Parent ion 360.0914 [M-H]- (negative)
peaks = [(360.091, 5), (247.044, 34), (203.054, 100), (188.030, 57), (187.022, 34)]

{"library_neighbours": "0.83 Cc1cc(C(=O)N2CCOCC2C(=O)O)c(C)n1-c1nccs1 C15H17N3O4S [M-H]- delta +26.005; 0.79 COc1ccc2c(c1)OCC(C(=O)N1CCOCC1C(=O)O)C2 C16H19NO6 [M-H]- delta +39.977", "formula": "C18H19NO5S", "smiles": "COc1ccc(-c2cc(C(=O)N3CCOCC3C(=O)O)sc2C)cc1", "instrument": "Bruker timsTOF Pro 2", "collision_energy": "stepped 20/40/60 eV", "ccs": "194.5"}
